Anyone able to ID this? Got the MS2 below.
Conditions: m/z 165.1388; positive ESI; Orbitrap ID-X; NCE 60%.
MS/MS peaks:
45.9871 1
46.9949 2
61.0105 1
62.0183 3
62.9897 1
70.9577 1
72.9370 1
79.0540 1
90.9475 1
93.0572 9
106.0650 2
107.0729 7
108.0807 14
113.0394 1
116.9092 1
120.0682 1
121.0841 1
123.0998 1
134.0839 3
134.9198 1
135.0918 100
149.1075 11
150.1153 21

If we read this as [M+H]+, the neutral should be 165.1388 - 1.0073 = 164.1315 Da.
Just C10H16N2 matches inside 5 ppm; mass error +1.1 ppm, RDBE 4.
Explaining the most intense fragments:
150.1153 C9H14N2+, loss of a methyl radical (CH3)
149.1075 C9H13N2+, loss of CH4
135.0918 C8H11N2+, loss of C2H6
134.0839 C8H10N2+, loss of C2H7
108.0807 C7H10N+, loss of C3H7N
107.0729 C7H9N+, loss of C3H8N
These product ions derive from CN(C)c1ccc(N(C)C)cc1, molecular formula C10H16N2.
